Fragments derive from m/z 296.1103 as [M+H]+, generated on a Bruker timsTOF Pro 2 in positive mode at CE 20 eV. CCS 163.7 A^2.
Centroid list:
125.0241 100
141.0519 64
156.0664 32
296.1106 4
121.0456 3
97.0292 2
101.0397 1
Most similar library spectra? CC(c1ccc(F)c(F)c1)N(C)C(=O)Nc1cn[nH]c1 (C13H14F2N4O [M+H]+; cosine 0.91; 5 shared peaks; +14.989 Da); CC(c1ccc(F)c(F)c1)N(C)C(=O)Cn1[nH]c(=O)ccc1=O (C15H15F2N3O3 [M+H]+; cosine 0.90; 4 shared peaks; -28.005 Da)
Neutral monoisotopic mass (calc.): 295.1020
Give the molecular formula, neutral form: C15H15F2NO3
Index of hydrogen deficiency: 8
Connectivity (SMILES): CC(c1cc(F)ccc1F)N(C)Cc1ccc(C(=O)O)o1
